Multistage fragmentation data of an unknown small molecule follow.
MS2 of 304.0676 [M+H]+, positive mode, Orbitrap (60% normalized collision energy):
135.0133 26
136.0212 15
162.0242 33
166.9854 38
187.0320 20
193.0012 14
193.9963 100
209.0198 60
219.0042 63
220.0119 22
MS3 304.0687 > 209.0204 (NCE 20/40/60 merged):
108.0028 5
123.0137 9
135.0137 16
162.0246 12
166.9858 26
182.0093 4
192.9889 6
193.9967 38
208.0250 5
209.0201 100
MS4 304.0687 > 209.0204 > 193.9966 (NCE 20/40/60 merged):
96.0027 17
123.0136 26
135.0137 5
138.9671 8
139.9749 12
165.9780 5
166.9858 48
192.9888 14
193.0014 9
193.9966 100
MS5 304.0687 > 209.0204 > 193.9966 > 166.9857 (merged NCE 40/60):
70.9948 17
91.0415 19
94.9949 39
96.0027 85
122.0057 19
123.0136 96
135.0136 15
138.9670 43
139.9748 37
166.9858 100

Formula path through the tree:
C13H14N5S2+ -(C4H5N3)-> C9H9N2S2+ -(CH3)-> C8H6N2S2+ -(CHN)-> C7H5NS2+
Q: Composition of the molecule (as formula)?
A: C13H13N5S2
Q: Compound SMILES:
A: CSc1cccc2sc(N3CC(n4nccn4)C3)nc12
